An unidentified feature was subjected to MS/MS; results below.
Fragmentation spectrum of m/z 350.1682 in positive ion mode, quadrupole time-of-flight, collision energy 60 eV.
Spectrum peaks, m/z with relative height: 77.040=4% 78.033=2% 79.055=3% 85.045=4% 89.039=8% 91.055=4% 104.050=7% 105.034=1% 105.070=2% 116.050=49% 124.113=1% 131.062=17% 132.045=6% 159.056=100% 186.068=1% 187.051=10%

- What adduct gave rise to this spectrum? [M+H]+
- Which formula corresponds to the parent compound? C18H21F2N3O2
- Proposed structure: O=C(NCCC1CCC(F)(F)CC1)c1cccc(-n2cc[nH]c2=O)c1
